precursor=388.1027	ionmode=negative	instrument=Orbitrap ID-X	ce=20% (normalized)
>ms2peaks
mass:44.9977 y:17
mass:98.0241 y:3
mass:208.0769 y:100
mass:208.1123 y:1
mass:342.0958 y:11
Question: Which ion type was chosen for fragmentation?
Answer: [M+HCOO]-
Question: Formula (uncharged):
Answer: C19H18FNO2S
Question: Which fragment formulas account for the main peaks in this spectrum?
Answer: 342.0958 C19H17FNO2S-
Question: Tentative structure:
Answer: CC(O)(CNC(=O)Cc1ccc(F)cc1)c1cc2ccccc2s1
